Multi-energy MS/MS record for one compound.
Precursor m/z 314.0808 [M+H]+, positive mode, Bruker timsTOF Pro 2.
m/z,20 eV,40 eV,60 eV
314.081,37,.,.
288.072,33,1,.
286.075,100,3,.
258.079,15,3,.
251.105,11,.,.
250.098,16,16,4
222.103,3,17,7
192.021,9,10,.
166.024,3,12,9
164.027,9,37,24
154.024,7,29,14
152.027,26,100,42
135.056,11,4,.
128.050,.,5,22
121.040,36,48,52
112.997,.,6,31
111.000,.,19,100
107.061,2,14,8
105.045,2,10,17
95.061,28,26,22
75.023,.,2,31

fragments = 121.040 C6H5N2O+, 111.000 C6H4Cl+, 105.045 C6H5N2+, 95.061 C5H7N2+, 75.023 C6H3+
formula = C15H12ClN5O
smiles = Cc1c(C(=O)Nc2ccncc2)nnn1-c1ccccc1Cl
